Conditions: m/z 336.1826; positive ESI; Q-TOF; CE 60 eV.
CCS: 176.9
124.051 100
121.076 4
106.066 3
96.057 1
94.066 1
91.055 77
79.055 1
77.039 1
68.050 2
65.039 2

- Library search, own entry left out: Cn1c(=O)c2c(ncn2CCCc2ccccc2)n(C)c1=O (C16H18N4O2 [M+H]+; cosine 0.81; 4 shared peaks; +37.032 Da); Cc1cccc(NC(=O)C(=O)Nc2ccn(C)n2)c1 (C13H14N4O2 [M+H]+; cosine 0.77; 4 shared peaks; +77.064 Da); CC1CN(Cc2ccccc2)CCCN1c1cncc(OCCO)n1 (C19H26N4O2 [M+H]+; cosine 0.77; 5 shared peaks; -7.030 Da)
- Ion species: [M+H]+
- Identify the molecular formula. C19H21N5O
- Key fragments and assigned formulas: 124.051 C5H6N3O+; 121.076 C7H9N2+; 106.066 C7H8N+; 91.055 C7H7+
- The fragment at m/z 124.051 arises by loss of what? C14H16N2
- functional_groups: amide; benzene ring; pyridine; pyrazole
- SMILES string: Cc1cccc(CN(Cc2ccccc2)C(=O)c2cnn(C)c2N)n1
